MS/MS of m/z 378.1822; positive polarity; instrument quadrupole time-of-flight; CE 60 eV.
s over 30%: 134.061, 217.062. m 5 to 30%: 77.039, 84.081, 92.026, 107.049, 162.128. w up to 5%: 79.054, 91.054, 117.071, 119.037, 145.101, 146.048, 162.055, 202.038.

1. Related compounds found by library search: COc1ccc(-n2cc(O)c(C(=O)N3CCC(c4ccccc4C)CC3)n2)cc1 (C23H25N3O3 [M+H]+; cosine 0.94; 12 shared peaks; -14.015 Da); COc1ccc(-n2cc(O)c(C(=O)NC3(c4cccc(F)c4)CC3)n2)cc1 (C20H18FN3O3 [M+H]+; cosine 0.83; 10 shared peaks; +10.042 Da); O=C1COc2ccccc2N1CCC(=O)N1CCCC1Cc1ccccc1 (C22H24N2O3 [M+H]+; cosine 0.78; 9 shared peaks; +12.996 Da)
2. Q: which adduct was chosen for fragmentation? [M+H]+
3. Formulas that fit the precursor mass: C21H28ClNO3 (-2.2 ppm), C22H23N3O3 (+2.6 ppm), C17H29F2N3S2 (-5.8 ppm); 70 CHNOPSFCl formulas within 10 ppm
4. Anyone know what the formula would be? C22H23N3O3
5. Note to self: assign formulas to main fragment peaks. 217.062 C11H9N2O3+; 162.128 C11H16N+; 107.049 C7H7O+; 92.026 C4H2N3+; 77.039 C6H5+
6. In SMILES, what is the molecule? n1(-c2ccc(OC)cc2)cc(O)c(C(=O)N2CCC(c3ccccc3)CC2)n1
